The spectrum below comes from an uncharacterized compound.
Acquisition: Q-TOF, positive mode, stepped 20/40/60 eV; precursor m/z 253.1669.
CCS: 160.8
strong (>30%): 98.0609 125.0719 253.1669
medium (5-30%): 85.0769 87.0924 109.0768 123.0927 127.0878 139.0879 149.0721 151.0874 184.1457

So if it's [M+H]+, the molecule itself is 253.1669 - 1.0073 = 252.1596 Da.
Neutral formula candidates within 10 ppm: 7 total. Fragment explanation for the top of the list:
C9H21FN4O3 -0.6 ppm, 7%
C10H25N2O3P -2.6 ppm, 7%
C12H20N4O2 +4.0 ppm, 100%
C7H21ClN8 +7.3 ppm, 13%
C9H24N4O2S -9.4 ppm, 7%
Unlike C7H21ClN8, C12H20N4O2 can explain m/z 98.0609, namely as C5H8NO+.
Assigned: C12H20N4O2; ppm error +4.0; rings + double bonds 5.
Assign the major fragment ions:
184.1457 C9H18N3O+, loss of C3H3NO
139.0879 C7H11N2O+, loss of C5H10N2O
125.0719 C6H9N2O+, loss of C6H12N2O
123.0927 C7H11N2+, loss of C5H10N2O2
98.0609 C5H8NO+, loss of C7H13N3O
Cleavage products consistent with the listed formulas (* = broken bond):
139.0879 *COc1c(C)nn(C)c1C
125.0719 *Oc1c(C)nn(C)c1C
Note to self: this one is Cc1nn(C)c(C)c1OCC(=O)N1CCNCC1, C12H20N4O2.
